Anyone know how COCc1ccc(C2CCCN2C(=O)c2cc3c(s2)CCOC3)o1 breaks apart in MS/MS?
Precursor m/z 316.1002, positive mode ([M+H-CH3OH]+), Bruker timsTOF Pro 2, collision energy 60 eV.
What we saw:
{"mzs": [65.040, 109.011, 137.006, 167.017], "intensities": [32, 686, 1000, 136], "assignment": ["C5H5+", "C6H5S+", "C7H5OS+", "C8H7O2S+"]}
